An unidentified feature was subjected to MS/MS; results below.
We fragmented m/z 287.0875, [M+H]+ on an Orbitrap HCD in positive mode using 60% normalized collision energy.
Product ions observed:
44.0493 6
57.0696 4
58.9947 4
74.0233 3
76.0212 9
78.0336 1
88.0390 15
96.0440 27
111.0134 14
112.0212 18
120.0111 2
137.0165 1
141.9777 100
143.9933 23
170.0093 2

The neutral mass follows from [M+H]+ as 287.0875 - 1.0073 = 286.0802 Da.
How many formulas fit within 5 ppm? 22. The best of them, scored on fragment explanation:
C9H16F2N2O4S +1.2 ppm, 45%
C8H14F3N4O2P -1.5 ppm, 78%
C12H18N2O2S2 -2.6 ppm, 100%
C8H15FN2O8 -3.6 ppm, 66%
Discriminating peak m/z 76.0212: C12H18N2O2S2 explains as C2H6NS+; C8H14F3N4O2P has no candidate.
Scoring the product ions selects C12H18N2O2S2 (mass error -2.6 ppm, RDBE 5).
Working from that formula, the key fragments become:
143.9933 C5H6NS2+, loss of C7H13NO2
141.9777 C5H4NS2+, loss of C7H15NO2
112.0212 C5H6NS+, loss of C7H13NO2S
111.0134 C5H5NS+, loss of C7H14NO2S
96.0440 C5H6NO+, loss of C7H13NOS2
88.0390 C3H6NO2+, loss of C9H13NS2
76.0212 C2H6NS+, loss of C10H13NO2S
The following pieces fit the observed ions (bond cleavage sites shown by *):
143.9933 *SSc1ccccn1
141.9777 *SSc1ccccn1
112.0212 *Sc1ccccn1
111.0134 *Sc1ccccn1
The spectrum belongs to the C12H18N2O2S2 compound CC(C)(C)OC(=O)NCCSSc1ccccn1.
